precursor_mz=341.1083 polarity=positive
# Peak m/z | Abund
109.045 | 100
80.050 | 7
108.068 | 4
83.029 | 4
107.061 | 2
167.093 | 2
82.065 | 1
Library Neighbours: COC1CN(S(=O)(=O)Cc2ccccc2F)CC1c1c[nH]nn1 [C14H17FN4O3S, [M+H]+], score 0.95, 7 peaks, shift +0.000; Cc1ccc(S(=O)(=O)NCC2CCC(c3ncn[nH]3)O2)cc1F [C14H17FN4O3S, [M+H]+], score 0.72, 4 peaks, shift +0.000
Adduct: [M+H]+
Neutral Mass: 340.1005
Candidate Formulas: C14H17FN4O3S (+1.4 ppm), C13H19ClF2N2O4 (+2.6 ppm), C18H22Cl2O2 (+3.9 ppm); 91 CHNOPSFCl formulas within 10 ppm
Formula: C14H17FN4O3S
Fragments: 109.045 C7H6F+; 108.068 C6H8N2+; 80.050 C5H6N+
Diagnostic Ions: 109.045 = fluorobenzyl
Rdbe: 8
Smiles: COC1CN(S(=O)(=O)Cc2ccc(F)cc2)CC1c1c[nH]nn1
Instrument: Bruker timsTOF Pro 2
Collision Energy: 40 eV
Ccs: 175.5
